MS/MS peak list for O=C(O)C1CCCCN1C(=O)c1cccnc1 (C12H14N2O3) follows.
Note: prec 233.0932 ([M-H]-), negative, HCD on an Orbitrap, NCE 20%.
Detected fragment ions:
MAJOR (above 30% of base peak): m/z 187.0873 / 189.1029 / 233.0926
MODERATE (5-30%): m/z 110.0611
